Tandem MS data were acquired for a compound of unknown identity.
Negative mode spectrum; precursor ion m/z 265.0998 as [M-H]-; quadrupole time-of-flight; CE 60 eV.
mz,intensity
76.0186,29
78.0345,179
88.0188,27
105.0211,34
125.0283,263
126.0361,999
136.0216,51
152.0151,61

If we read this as [M-H]-, the neutral should be 265.0998 + 1.0073 = 266.1071 Da.
Within 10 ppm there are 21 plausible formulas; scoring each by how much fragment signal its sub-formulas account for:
C13H15FN2O3 +1.5 ppm, 100%
C9H14N8S +3.2 ppm, 100%
C16H14N2O2 +5.8 ppm, 97%
C11H15ClN6 +9.0 ppm, 97%
In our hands C13H15FN2O3 and C9H14N8S covered the product ions equally; we went with C13H15FN2O3 (+1.5 ppm, RDBE 7).
Consistent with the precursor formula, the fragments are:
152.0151 C7H3FNO2-, loss of C6H11NO
136.0216 C7H3FNO-, loss of C6H11NO2
126.0361 C6H5FNO-, loss of C7H9NO2
125.0283 C6H4FNO-, loss of C7H10NO2
78.0345 C5H4N-, loss of C8H10FNO3
Fragment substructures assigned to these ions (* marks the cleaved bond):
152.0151 *C(=O)Nc1cccc(F)c1O
136.0216 *C(=O)Nc1cccc(F)c1*
126.0361 *Nc1cccc(F)c1O
125.0283 *Nc1cccc(F)c1O
Output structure c1(NC(=O)C2CC(C)CC(=O)N2)cccc(F)c1O, formula C13H15FN2O3.
